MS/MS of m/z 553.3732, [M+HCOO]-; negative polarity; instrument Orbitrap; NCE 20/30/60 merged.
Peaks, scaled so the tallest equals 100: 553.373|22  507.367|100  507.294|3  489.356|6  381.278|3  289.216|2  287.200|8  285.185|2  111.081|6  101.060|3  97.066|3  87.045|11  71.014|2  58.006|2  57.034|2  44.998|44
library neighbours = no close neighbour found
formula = C30H52O6
smiles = CC(C)(O)C(O)CCC(CO)C1CCC2(C)C3=C(CC(O)C12C)C1(C)CC(O)C(O)C(C)(C)C1CC3
name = Fasciculol C
